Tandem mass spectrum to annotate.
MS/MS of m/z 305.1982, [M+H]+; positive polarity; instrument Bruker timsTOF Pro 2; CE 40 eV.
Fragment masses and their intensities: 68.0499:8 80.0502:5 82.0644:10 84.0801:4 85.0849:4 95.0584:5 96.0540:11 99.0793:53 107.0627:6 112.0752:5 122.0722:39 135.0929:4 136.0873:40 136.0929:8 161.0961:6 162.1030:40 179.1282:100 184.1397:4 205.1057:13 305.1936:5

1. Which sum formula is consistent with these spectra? C16H24N4O2
2. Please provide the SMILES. CC1OCCCC1C(=O)N1CCCN(c2cccnn2)CC1
3. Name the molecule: 1-(2-methyloxane-3-carbonyl)-4-(pyridazin-3-yl)-1,4-diazepane
